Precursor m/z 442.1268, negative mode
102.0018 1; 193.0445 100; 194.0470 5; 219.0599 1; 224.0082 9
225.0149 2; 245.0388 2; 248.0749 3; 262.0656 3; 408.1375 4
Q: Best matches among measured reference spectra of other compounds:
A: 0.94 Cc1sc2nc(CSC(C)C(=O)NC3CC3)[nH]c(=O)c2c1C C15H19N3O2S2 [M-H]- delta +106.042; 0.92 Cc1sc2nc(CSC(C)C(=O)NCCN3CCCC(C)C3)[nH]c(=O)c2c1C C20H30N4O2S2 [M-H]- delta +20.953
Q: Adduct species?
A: [M-H]-
Q: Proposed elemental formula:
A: C22H25N3O3S2
Q: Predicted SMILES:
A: Cc1sc2nc(CSC(C)C(=O)NC3(CO)Cc4ccccc4C3)[nH]c(=O)c2c1C
Q: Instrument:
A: Bruker timsTOF Pro 2
Q: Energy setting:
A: 40 eV
Q: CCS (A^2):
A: 209.3
